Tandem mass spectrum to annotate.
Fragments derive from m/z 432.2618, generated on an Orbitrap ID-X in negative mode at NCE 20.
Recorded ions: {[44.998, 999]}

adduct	[M+HCOO]-
neutral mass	387.2634
precursor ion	C22H34N5O4-
formula	C21H33N5O2
rdbe	8
groups	amide, tertiary amine, piperidine, pyrazole
smiles	Cc1nc(CN2CCC(CNC(=O)c3cn(C)nc3C(C)(C)C)CC2)oc1C
